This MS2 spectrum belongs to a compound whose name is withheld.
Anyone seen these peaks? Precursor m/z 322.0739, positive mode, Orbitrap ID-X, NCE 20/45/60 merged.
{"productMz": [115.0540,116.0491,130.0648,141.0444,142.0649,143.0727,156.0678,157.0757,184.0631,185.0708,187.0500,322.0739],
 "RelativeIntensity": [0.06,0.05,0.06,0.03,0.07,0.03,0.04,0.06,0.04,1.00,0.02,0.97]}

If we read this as [M+H]+, the neutral should be 322.0739 - 1.0073 = 321.0666 Da.
32 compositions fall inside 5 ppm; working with C18H12ClN3O (-0.8 ppm; RDBE 14).
Key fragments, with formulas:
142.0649 C10H8N+, loss of C8H5ClN2O
130.0648 C9H8N+, loss of C9H5ClN2O
The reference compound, Cc1cc(-c2nnc(-c3cccc(Cl)c3)o2)c2ccccc2n1, has the formula C18H12ClN3O.
